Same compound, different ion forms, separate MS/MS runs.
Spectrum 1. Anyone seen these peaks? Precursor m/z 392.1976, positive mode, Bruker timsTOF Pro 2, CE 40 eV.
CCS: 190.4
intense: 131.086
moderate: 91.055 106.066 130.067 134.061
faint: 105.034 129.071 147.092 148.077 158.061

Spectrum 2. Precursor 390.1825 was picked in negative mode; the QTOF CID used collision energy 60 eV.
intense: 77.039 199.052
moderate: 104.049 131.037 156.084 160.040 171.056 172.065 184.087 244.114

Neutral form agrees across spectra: 391.1903 from 392.1976 as [M+H]+; 391.1898 from 390.1825 as [M-H]-.
formula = C23H25N3O3
fragments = from the [M-H]- precursor, 199.052 C11H7N2O2-, 172.065 C10H8N2O-, 171.056 C10H7N2O-, 104.049 C7H6N-, 77.039 C6H5-
smiles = Cc1noc(-c2ccccc2)c1NC(=O)N(CCO)C1CCCc2ccccc21
